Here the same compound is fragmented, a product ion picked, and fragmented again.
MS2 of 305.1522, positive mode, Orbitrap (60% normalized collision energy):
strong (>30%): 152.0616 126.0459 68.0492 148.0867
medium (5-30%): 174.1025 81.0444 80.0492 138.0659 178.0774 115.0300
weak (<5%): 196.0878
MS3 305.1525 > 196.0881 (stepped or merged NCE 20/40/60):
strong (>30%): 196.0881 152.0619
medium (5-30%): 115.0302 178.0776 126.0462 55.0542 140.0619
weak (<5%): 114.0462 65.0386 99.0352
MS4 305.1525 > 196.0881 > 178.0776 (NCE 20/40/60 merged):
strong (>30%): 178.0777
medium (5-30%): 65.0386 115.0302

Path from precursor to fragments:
C14H18FN6O+ -(C5H7N3)-> C9H11FN3O+ -(H2O)-> C9H9FN3+
ADDUCT: [M+H]+
FORMULA: C14H17FN6O
SMILES: C1CC1c1n[nH]c(C2CCC(CNc3ncc(F)cn3)O2)n1
